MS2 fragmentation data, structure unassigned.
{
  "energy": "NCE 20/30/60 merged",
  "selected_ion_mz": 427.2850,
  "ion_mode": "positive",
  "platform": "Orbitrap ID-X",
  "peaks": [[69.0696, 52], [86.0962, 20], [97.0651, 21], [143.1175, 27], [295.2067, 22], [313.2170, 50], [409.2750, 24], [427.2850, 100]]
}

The [M+H]+ assignment implies a neutral mass of 427.2850 - 1.0073 = 426.2777 Da.
Tolerance 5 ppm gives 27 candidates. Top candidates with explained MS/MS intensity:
C18H40FN4O4P +1.4 ppm, 54%
C27H38O4 +1.7 ppm, 54%
C17H36F2N6O4 +2.6 ppm, 54%
Parsimony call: C27H38O4 (+1.7 ppm, RDBE 9) beats C17H36F2N6O4, which covers the fragments equally but needs more heteroatom kinds.
Fragment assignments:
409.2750 C27H37O3+, loss of water (H2O)
313.2170 C21H29O2+, loss of C6H10O2
295.2067 C21H27O+, loss of C6H12O3
97.0651 C6H9O+, loss of C21H30O3
69.0696 C5H9+, loss of C22H30O4; prenyl cation
Predicted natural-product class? Terpenoids; Steroids
Verdict: (25R)-Spirost-4-ene-3,12-dione, formula C27H38O4, SMILES CC1CCC2(OC1)OC1CC3C4CCC5=CC(=O)CCC5(C)C4CC(=O)C3(C)C1C2C.
